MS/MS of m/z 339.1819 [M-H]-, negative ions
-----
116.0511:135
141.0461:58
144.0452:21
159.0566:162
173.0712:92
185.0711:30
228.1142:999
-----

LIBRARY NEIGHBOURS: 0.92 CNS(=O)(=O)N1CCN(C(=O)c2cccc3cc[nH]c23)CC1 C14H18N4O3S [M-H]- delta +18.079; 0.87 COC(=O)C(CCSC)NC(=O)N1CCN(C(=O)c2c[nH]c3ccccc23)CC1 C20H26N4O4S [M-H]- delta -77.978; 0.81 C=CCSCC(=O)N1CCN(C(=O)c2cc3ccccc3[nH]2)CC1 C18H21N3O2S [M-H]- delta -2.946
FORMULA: C19H24N4O2
FRAGMENTS: 228.1142 C13H14N3O-; 159.0566 C9H7N2O-; 116.0511 C8H6N-
SMILES: O=C(CCN1CCN(C(=O)c2cccc3cc[nH]c23)CC1)NC1CC1
NAME: N-cyclopropyl-3-[4-(1H-indole-7-carbonyl)piperazin-1-yl]propanamide
INSTRUMENT: Bruker timsTOF Pro 2
COLLISION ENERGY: 40 eV
CCS: 177.3
